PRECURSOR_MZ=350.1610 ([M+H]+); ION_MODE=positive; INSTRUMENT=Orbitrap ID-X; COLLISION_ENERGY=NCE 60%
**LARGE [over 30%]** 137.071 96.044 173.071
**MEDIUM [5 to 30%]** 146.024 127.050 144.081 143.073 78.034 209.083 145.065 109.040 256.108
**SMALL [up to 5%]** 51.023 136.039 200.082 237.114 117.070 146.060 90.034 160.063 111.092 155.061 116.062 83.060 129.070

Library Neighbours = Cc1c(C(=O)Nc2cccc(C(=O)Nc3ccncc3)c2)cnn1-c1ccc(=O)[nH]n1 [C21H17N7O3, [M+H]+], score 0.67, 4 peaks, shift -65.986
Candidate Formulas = C15H24FNO7 (+0.1 ppm), C19H19N5O2 (-0.4 ppm), C11H23N7O4S (+1.4 ppm), C13H24ClF4N3O (-1.9 ppm), C16H28FNO2S2 (-2.4 ppm); 26 CHNOPSFCl formulas within 5 ppm
Formula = C19H19N5O2
Precursor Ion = C19H20N5O2+
Fragments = 146.024 C8H4NO2+, 137.071 C7H9N2O+, 78.034 C5H4N+
Groups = amide; benzene ring; pyridine; pyrazole
Smiles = CCn1nc(C)cc1C(=O)Nc1cccc(C(=O)Nc2ccccn2)c1
